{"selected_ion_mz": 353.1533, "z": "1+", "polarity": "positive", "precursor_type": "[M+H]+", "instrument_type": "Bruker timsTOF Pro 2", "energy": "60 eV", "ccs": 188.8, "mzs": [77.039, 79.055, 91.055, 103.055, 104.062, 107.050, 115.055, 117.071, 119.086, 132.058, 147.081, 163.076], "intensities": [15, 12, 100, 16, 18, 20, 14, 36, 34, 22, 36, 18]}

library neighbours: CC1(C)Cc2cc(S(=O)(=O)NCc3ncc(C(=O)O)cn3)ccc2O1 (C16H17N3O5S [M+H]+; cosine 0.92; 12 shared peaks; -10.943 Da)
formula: C17H24N2O4S
diagnostic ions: 91.055 = benzyl/tropylium, 77.039 = phenyl
smiles: CC1(C)Cc2cc(S(=O)(=O)NC3CCC(=O)NC3(C)C)ccc2O1
